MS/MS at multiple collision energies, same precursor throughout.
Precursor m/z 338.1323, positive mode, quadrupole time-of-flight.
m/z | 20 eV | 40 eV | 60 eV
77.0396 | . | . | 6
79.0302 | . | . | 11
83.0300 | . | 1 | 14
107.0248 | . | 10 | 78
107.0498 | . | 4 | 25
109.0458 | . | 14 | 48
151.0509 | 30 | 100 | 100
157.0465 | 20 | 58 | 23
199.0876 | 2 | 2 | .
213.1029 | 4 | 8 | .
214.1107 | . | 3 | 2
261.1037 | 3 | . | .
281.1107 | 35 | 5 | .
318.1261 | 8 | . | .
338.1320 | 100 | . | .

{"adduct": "[M+H]+", "formula": "C16H17F2N3O3", "smiles": "CN(Cc1cccc(OC(F)F)c1)C(=O)c1cn2c(n1)COCC2"}
